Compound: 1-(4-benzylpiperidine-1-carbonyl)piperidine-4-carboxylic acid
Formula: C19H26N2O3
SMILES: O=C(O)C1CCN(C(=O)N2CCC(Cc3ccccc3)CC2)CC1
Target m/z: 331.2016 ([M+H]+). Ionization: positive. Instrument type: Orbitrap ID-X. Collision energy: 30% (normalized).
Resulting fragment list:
```text
81.0698  2
84.0808  7
91.0542  62
110.0601  3
112.0757  20
117.0699  24
128.0706  11
131.0856  3
156.0655  19
157.1012  12
159.1169  11
174.1279  3
176.1435  8
202.1227  100
```
